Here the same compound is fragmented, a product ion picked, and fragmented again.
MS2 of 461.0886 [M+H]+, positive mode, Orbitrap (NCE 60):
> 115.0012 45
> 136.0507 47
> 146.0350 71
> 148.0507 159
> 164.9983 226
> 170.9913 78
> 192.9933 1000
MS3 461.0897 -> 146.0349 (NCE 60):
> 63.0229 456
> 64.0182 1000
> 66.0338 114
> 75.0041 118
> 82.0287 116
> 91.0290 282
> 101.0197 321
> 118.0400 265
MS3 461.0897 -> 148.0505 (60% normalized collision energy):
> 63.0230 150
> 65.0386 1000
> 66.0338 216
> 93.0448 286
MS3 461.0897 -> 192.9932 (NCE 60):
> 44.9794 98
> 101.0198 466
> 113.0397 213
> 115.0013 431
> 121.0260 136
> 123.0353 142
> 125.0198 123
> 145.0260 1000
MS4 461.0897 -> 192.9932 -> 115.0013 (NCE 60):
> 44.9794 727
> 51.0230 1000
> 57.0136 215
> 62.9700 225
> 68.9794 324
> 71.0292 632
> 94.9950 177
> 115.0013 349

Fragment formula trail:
C21H16F3N4O3S+ -(C14H12F3NO2S)-> C7H4N3O+
C21H16F3N4O3S+ -(C14H10F3NO2S)-> C7H6N3O+
C21H16F3N4O3S+ -(C14H12N4O2)-> C7H4F3OS+
Formula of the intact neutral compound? C21H15F3N4O3S
Class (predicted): Trifluoromethylbenzenes
Deduced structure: O=C(NCc1ccc(S(=O)(=O)c2cccc(C(F)(F)F)c2)cc1)c1cnc2[nH]ncc2c1
